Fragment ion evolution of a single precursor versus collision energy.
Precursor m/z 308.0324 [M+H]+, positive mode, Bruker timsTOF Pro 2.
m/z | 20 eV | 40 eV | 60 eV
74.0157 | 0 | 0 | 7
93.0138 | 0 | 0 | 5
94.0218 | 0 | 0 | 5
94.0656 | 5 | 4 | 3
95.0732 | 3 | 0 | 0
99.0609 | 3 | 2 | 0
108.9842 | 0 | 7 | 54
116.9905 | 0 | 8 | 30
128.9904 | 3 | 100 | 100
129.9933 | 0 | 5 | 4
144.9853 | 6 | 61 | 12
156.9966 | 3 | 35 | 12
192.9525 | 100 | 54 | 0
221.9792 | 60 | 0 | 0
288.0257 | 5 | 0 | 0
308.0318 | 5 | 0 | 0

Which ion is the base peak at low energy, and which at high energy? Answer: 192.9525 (C6H3ClFO2S+) and 128.9904 (C6H3ClF+), respectively.
FRAGMENTS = 221.9792 C7H6ClFNO2S+, 192.9525 C6H3ClFO2S+, 128.9904 C6H3ClF+, 108.9842 C6H2Cl+
FORMULA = C12H12ClF2NO2S
SMILES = O=S(=O)(c1ccc(F)cc1Cl)N1CC2C(CF)C2C1
